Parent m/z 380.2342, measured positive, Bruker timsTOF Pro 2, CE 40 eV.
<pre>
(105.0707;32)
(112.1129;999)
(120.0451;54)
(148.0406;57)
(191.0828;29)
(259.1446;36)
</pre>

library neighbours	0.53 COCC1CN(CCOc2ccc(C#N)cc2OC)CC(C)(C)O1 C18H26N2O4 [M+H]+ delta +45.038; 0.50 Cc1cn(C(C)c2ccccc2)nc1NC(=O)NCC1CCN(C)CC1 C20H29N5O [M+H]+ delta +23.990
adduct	[M+H]+
formula	C23H29N3O2
smiles	Cc1ccc(CNC(=O)c2ccccc2NC(=O)CN(C)C2CCCC2)cc1
name	2-{2-[cyclopentyl(methyl)amino]acetamido}-N-[(4-methylphenyl)methyl]benzamide
